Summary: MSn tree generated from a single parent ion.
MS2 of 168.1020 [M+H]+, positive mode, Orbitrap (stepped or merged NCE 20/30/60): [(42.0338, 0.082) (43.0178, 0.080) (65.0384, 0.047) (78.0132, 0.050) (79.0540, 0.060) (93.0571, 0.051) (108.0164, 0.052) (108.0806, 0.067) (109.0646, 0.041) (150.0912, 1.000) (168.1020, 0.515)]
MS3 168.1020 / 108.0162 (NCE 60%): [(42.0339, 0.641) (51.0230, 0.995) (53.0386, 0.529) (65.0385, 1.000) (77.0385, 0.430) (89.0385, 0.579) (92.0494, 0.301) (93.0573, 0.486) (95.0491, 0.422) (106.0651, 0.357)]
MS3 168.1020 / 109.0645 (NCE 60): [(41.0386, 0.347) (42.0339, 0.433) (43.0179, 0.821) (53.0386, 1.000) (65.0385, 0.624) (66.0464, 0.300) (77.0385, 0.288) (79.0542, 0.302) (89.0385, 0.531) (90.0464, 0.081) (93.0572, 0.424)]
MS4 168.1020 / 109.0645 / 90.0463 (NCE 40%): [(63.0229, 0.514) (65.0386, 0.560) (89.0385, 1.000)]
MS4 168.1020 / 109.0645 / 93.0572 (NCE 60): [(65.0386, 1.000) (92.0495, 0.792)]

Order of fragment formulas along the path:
C9H14NO2+, minus C2H5NO gives C7H9O+, minus H3O gives C7H6+
{"formula": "C9H13NO2", "class": "Organoheterocyclic compounds > Pyridines and derivatives > Hydropyridines", "smiles": "C1(C)CC(=O)C(C(C)=O)=C(C)N1"}
